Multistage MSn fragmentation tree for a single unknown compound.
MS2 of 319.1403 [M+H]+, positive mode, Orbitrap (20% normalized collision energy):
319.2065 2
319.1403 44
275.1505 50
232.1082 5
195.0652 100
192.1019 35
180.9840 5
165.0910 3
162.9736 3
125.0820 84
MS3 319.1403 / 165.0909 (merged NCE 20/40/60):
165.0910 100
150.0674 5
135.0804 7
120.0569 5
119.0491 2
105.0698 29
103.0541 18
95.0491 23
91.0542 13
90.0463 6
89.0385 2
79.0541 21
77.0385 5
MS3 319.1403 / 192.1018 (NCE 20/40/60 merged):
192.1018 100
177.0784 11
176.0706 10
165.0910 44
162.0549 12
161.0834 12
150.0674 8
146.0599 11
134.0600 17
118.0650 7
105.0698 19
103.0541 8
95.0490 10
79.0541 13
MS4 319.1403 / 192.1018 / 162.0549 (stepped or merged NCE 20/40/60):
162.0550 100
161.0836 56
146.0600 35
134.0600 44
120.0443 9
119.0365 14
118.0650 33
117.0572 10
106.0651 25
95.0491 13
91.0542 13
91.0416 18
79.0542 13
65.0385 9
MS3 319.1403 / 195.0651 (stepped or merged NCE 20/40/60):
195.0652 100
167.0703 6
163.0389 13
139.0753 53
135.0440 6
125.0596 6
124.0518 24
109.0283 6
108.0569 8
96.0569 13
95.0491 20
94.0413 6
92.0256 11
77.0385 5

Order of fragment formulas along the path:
C15H19N4O4+, minus C4H5N3O2 gives C11H14NO2+, minus C2H6 gives C9H8NO2+
C15H19N4O4+, minus C5H8N4 gives C10H11O4+
{"formula": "C15H18N4O4", "smiles": "c1(C(C(=O)O)N2CCn3ncnc3C2)cc(OC)cc(OC)c1"}
